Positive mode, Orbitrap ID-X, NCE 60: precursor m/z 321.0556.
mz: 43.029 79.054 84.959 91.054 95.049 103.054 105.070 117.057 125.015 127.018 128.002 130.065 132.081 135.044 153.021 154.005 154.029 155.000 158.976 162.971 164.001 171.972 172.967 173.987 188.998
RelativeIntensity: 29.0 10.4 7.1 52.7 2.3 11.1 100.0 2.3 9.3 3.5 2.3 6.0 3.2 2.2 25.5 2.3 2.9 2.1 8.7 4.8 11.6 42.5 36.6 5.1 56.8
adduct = [M+H]+
formula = C16H14Cl2N2O
smiles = O=C(CCc1ccccc1)NN=Cc1cccc(Cl)c1Cl
